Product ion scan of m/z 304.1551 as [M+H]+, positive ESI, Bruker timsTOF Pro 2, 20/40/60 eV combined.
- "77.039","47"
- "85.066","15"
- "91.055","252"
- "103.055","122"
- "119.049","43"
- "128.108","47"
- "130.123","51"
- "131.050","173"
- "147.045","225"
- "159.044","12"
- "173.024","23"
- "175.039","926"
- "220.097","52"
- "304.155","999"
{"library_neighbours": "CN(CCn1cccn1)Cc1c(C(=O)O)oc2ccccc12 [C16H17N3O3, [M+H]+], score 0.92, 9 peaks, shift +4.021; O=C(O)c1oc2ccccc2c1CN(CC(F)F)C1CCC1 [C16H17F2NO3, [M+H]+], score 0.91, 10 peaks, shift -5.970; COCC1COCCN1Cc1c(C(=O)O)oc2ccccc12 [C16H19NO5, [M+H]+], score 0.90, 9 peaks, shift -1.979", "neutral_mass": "303.1471", "candidate_formulas": "C14H22FNO5 (-1.2 ppm), C10H18F5N5 (-1.4 ppm), C17H21NO4 (+2.5 ppm), C15H23F2NOS (+3.2 ppm), C15H26FNS2 (-4.1 ppm); 23 CHNOPSFCl formulas within 10 ppm", "formula": "C17H21NO4", "fragments": "175.039 C10H7O3+; 147.045 C9H7O2+; 91.055 C7H7+", "smiles": "CCN(Cc1c(C(=O)O)oc2ccccc12)C1CCCOC1"}
